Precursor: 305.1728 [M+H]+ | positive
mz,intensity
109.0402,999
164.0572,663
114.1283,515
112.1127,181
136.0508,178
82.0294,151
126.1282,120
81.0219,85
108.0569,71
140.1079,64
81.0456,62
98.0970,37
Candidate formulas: C11H21FN6O3 (-1.3 ppm), C13H24F4O3 (-2.1 ppm), C14H20N6O2 (+2.5 ppm), C16H26F2OS (-5.7 ppm); 23 CHNOPSFCl formulas within 10 ppm
Formula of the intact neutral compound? C14H20N6O2
MS2 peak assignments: 164.0572 C6H6N5O+, 126.1282 C8H16N+, 114.1283 C7H16N+, 112.1127 C7H14N+, 82.0294 C4H4NO+
Which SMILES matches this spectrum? C1C(C)CC(C)CN1C(=O)Cn1nnc2c(cnn2C)c1=O
Instrument: Bruker timsTOF Pro 2
Collision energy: 40 eV
CCS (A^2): 170.4
